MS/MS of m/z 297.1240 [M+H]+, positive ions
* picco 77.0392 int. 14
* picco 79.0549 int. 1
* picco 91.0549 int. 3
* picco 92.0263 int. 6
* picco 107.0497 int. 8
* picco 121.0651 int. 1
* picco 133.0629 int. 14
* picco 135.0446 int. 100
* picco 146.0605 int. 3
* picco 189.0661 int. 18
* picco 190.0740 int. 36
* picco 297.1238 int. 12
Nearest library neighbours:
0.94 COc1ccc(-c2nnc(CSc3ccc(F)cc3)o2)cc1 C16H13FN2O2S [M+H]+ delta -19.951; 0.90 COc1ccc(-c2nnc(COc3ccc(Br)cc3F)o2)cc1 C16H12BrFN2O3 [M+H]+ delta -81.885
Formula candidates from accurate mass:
C17H16N2O3 (+2.1 ppm), C12H16F4N2O2 (+6.5 ppm), C12H25ClN2S2 (+6.6 ppm), C10H13FN8O2 (+7.3 ppm), C13H22ClFO4 (-7.9 ppm); 34 CHNOPSFCl formulas within 10 ppm
Deduce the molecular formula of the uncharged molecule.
C17H16N2O3
Which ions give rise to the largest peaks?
190.0740 C10H10N2O2+; 189.0661 C10H9N2O2+; 77.0392 C6H5+
2D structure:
COc1ccc(-c2nnc(COc3cccc(C)c3)o2)cc1
Which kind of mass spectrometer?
Bruker timsTOF Pro 2
Energy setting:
20/40/60 eV combined
CCS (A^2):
256.7
